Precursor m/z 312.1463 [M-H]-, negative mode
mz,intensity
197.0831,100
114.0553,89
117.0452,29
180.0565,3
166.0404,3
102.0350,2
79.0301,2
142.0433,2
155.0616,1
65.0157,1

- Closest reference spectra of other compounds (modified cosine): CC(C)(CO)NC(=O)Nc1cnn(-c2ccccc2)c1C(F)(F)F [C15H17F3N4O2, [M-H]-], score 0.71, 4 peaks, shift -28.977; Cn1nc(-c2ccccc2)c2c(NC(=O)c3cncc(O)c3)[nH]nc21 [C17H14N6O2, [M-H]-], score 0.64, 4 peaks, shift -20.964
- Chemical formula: C16H19N5O2
- Which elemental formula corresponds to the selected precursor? C16H18N5O2-
- Major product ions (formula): 197.0831 C11H9N4-; 180.0565 C11H6N3-; 114.0553 C5H8NO2-
- Contained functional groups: alcohol; nitrile; urea; benzene ring; pyrazole
- Putative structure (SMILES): CCC(CO)NC(=O)Nc1cc(C)n(-c2cccc(C#N)c2)n1
- What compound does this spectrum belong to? 1-[1-(3-cyanophenyl)-5-methyl-1H-pyrazol-3-yl]-3-[(2S)-1-hydroxybutan-2-yl]urea
- MS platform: Bruker timsTOF Pro 2
- Which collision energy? 20/40/60 eV combined
- Collision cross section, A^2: 186.1
